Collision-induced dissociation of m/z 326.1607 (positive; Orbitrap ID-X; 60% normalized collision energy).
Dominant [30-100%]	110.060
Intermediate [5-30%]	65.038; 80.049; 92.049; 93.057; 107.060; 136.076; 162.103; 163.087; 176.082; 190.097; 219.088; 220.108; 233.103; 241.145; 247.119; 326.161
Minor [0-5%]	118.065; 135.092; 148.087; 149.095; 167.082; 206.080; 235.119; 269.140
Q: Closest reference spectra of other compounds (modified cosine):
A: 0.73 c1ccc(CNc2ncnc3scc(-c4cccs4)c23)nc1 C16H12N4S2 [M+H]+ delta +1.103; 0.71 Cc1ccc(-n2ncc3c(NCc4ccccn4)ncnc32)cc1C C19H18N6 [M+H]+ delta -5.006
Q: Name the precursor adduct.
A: [M+H]+
Q: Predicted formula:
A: C17H19N5O2
Q: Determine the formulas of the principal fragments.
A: 233.103 C11H13N4O2+; 220.108 C11H14N3O2+; 92.049 C6H6N+
Q: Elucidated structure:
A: CCc1cnc2c(c1NCc1ccccn1)c(=O)n(C)c(=O)n2C
